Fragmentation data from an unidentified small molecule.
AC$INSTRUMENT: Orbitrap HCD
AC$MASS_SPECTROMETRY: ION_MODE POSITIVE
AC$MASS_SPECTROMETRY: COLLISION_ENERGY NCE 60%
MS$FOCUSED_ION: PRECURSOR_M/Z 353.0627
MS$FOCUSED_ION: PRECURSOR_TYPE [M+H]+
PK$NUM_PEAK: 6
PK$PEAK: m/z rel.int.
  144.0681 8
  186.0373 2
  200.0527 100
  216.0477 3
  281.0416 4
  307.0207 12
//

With [M+H]+ as the ion type, we get M = 353.0627 - 1.0073 = 352.0554.
Elemental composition C15H16N2O4S2 (+0.8 ppm, RDBE 9), picked from 71 formulas within 5 ppm.
Annotated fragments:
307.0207 C13H11N2O3S2+, loss of ethanol (C2H6O)
281.0416 C12H13N2O2S2+, loss of C3H4O2
200.0527 C12H10NS+, loss of C3H7NO4S
Fragment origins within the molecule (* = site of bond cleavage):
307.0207 *C(=O)NS(=O)(=O)c1cnccc1Sc1cccc(C)c1
281.0416 *NS(=O)(=O)c1cnccc1Sc1cccc(C)c1
200.0527 *c1cnccc1Sc1cccc(C)c1
So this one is ethyl {4-[(3-methylphenyl)sulfanyl]-3-pyridinyl}sulfonylcarbamate, C15H16N2O4S2, with SMILES CCOC(=O)NS(=O)(=O)c1cnccc1Sc1cccc(C)c1.
